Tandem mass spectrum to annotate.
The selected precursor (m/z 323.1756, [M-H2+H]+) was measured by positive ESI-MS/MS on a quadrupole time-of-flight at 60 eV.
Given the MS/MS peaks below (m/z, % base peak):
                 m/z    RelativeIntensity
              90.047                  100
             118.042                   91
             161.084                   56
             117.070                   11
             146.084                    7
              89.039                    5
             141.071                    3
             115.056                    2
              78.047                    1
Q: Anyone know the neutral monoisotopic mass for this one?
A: 324.1838
Q: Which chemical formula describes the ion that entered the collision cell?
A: C20H23N2O2+
Q: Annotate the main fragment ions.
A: 161.084 C10H11NO+, 118.042 C8H6O+, 90.047 C7H6+
Q: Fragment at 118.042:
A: C8H6O+
Q: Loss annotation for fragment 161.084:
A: C10H12NO
Q: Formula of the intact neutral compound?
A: C20H24N2O2
Q: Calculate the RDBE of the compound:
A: 10
Q: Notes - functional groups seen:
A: amide, tertiary amine, benzene ring, pyrrolidine
Q: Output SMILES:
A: O=C(NCCN1CCCC1)c1ccc(COc2ccccc2)cc1
